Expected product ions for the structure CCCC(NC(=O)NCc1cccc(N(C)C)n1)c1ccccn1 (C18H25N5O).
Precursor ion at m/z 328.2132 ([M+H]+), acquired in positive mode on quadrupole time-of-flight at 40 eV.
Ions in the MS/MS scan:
135.0922 -> 100 <C8H11N2+>
134.0969 -> 72 <C9H12N+>
178.0984 -> 34 <C9H12N3O+>
106.0655 -> 21 <C7H8N+>
94.0655 -> 10 <C6H8N+>
93.0577 -> 7 <C6H7N+>
177.1032 -> 6 <C10H13N2O+>
92.0498 -> 4 <C6H6N+>
152.1193 -> 4 <C8H14N3+>
120.0686 -> 3 <C7H8N2+>
119.0733 -> 3 <C8H9N+>
118.0655 -> 2 <C8H8N+>
Collision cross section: 182.6
